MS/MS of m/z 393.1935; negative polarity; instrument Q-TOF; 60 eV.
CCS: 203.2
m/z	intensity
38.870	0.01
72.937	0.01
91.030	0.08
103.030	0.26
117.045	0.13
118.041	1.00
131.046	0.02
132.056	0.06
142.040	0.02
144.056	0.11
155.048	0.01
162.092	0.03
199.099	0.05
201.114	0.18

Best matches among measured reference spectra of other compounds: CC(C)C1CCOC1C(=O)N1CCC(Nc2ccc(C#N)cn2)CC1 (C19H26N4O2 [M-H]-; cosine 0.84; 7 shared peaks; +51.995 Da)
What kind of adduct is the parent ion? [M+HCOO]-
Neutral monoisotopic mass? 348.1950
Formula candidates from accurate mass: C21H24N4O (+0.8 ppm), C11H25FN10S (-4.4 ppm), C20H29ClN2O (-4.4 ppm), C21H29FOS (+8.6 ppm); 36 CHNOPSFCl formulas within 10 ppm
Molecular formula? C21H24N4O
Assigned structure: N#Cc1ccc(NCC2CCCN2C(=O)CCCc2ccccc2)cn1
